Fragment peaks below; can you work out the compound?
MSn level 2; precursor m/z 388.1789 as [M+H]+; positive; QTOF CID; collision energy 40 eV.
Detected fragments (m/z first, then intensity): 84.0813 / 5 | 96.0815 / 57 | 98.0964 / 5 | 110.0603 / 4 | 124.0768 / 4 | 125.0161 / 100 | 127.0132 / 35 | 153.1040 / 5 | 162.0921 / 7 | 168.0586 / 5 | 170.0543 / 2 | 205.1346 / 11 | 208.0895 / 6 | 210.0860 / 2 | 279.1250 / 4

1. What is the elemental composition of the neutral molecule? C21H26ClN3O2
2. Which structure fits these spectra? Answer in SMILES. Cc1cnccc1OC1CCN(CC(=O)N(C)Cc2ccc(Cl)cc2)CC1
3. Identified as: N-[(4-chlorophenyl)methyl]-N-methyl-2-{4-[(3-methylpyridin-4-yl)oxy]piperidin-1-yl}acetamide
